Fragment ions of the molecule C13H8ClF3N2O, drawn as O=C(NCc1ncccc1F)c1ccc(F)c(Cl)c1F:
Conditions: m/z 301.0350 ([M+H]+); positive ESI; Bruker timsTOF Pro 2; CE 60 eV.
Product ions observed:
83.0292:14 96.9842:36 112.0123:26[C6H2F2+] 146.9814:100 174.9767:39[C7H2ClF2O+] 174.9875:18
